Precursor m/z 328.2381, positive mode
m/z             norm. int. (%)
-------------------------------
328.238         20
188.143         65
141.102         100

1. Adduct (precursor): [M+H]+
2. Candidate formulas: C10H27F2N9O (+0.5 ppm), C20H29N3O (-0.7 ppm), C13H26FN9 (+4.0 ppm); 6 CHNOPSFCl formulas within 5 ppm
3. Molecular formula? C20H29N3O
4. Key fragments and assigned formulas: 188.143 C13H18N+; 141.102 C7H13N2O+
5. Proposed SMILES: CN1CCCC(NC(=O)N2C3CCC2CC(c2ccccc2)C3)C1
6. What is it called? (1R,3R,5S)-N-(1-methylpiperidin-3-yl)-3-phenyl-8-azabicyclo[3.2.1]octane-8-carboxamide
7. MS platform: Orbitrap ID-X
8. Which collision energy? NCE 20
